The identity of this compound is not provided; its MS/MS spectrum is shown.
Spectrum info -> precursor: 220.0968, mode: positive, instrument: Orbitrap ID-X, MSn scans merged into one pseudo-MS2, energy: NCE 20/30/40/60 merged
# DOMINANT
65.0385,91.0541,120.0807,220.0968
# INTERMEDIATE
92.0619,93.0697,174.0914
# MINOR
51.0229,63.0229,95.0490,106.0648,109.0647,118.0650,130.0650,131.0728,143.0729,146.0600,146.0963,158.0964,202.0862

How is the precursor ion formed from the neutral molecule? [M+H]+. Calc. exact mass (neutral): 219.0895. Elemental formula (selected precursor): C12H14NO3+. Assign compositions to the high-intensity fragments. 174.0914 C11H12NO+; 120.0807 C8H10N+; 93.0697 C7H9+; 92.0619 C7H8+; 91.0541 C7H7+. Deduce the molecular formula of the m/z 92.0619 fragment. C7H8+. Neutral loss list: CH2O2 (formic acid (or H2O + CO)) to 174.0914. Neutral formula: C12H13NO3. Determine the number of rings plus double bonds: 7. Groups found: carboxylic acid, lactam, benzene ring. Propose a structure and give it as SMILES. Cc1cccc(N2CC(C(=O)O)CC2=O)c1.
